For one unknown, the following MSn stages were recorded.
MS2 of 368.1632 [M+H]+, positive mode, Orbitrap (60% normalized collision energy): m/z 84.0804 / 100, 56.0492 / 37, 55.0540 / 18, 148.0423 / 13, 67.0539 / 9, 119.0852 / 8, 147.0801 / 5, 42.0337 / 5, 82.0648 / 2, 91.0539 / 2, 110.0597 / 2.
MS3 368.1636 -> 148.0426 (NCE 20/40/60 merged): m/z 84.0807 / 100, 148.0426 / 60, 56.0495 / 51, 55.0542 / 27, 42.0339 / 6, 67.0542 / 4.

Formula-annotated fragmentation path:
C17H26N3O4S+ -(C12H16N2O2)-> C5H10NO2S+
1. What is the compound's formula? C17H25N3O4S
2. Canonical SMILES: CNS(=O)(=O)C1CCN(C(=O)NC2COc3c(C)cccc3C2)CC1
